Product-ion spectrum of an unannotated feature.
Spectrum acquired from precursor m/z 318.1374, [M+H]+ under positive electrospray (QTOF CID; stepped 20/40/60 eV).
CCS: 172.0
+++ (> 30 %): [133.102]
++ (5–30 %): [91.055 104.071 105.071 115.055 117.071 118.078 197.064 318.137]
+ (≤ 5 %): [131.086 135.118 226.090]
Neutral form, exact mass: 317.1297. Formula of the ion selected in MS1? C14H24NO5S+. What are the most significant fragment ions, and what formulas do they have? 133.102 C10H13+; 117.071 C9H9+; 104.071 C4H10NO2+. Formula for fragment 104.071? C4H10NO2+. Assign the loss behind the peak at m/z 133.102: C4H11NO5S. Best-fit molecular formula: C14H23NO5S. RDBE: 4. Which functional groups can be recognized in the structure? alcohol, sulfonamide, benzene ring. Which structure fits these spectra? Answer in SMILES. Cc1cc(C)c(C)c(S(=O)(=O)NCC(O)(CO)CO)c1C.
